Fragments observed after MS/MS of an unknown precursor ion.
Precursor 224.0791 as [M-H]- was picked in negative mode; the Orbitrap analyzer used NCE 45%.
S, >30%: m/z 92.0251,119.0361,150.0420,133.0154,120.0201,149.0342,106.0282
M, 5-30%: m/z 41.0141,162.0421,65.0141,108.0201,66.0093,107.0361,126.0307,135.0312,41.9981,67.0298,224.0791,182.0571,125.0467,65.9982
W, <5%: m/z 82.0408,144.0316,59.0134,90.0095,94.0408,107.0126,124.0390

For [M-H]- the neutral molecule weighs 224.0791 + 1.0073 = 225.0864.
Exam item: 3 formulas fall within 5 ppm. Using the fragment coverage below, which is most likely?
C8H11N5O3 +0.8 ppm, 99%
C6H13F2N5S +1.8 ppm, 13%
C8H19NO2S2 +2.9 ppm, 2%
The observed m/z 150.0420 matches C5H4N5O-, which is contained in C8H11N5O3 and absent from C6H13F2N5S.
Taking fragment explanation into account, C8H11N5O3 ranks highest (+0.8 ppm; RDBE 6).
MS2 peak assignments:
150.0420 C5H4N5O-, loss of C3H6O2
149.0342 C5H3N5O-, loss of C3H7O2
133.0154 C5HN4O-, loss of C3H9NO2
120.0201 C5H2N3O-, loss of C3H8N2O2
119.0361 C5H3N4-, loss of C3H7NO3
The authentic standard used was acyclovir, C8H11N5O3, SMILES Nc1nc(=O)c2ncn(COCCO)c2[nH]1.
Class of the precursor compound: Organoheterocyclic compounds > Imidazopyrimidines > Purines and purine derivatives
Source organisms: Epicoccum nigrum
